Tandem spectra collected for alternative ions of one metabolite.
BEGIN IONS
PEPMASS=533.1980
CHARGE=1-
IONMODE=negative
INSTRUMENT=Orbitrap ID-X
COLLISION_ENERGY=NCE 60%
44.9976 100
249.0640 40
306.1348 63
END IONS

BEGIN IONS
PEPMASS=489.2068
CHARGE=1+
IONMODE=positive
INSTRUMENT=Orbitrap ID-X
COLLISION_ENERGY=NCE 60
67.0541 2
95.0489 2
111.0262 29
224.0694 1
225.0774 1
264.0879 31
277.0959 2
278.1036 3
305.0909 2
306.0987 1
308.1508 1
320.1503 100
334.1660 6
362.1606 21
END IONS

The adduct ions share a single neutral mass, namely 488.1998 from 533.1980 as [M+HCOO]-, 488.1995 from 489.2068 as [M+H]+.
1. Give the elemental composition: C26H28N6O2S
2. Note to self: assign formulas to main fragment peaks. from the [M+HCOO]- precursor, 306.1348 C17H16N5O-
3. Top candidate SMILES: CCCCOc1ccc(-c2cc3c4nnc(CCC(=O)NCCc5cccs5)n4ccn3n2)cc1
